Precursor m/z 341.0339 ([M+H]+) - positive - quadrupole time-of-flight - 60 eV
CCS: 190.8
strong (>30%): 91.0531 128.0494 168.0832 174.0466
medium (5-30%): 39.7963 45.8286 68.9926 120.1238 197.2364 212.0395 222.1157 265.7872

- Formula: C12H12ClF3N2O2S
- Canonical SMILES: O=S(=O)(NC1C2CNCC21)c1ccc(Cl)cc1C(F)(F)F
